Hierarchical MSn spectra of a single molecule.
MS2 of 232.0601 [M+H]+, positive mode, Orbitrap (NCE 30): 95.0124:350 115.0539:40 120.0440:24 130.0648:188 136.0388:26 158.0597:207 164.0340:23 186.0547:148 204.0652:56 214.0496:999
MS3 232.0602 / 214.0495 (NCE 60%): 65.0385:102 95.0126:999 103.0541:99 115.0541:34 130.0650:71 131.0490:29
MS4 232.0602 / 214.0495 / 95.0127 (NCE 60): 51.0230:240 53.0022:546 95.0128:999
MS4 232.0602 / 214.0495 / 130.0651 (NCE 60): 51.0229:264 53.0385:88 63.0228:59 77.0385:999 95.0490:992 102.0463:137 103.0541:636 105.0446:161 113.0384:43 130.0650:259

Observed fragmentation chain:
C12H10NO4+, minus H2O gives C12H8NO3+, minus C7H5NO gives C5H3O2+
Formula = C12H9NO4
Name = 3-(furan-2-amido)benzoic acid
Smiles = O=C(Nc1cccc(C(=O)O)c1)c1ccco1
